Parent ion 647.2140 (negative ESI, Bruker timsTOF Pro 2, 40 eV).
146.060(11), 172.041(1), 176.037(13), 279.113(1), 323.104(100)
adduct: [2M-H]-
formula: C18H16N2O4
smiles: O=C1CC(C(=O)NCc2ccc(C(=O)O)cc2)c2ccccc2N1
